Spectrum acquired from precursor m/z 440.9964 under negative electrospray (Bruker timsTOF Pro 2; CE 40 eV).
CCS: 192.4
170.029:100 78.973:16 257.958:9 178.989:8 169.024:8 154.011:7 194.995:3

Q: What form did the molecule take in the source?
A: [M-H]-
Q: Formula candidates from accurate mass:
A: C15H14ClF3N2O4S2 (+0.3 ppm), C17H5F3N8S2 (+1.4 ppm), C13H11ClF4N6OS2 (-5.4 ppm), C16H5Cl2FN10O (+6.3 ppm), C25H11ClO4S (-6.7 ppm); 387 CHNOPSFCl formulas within 10 ppm
Q: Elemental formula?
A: C15H14ClF3N2O4S2
Q: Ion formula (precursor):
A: C15H13ClF3N2O4S2-
Q: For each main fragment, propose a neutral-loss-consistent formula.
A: 78.973 HNO2S-
Q: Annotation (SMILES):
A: NS(=O)(=O)c1ccc(CCNS(=O)(=O)c2ccc(Cl)cc2C(F)(F)F)cc1
